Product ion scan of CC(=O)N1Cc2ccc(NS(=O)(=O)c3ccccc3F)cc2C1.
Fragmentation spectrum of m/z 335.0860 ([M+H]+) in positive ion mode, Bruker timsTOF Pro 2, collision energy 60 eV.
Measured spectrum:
m/z 133.0771 | 100; 106.0659 | 80; 107.0734 | 43 [C7H9N+]; 176.0952 | 36; 132.0690 | 27; 175.0876 | 24; 116.0500 | 9 [C8H6N+]
Collision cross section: 183.1
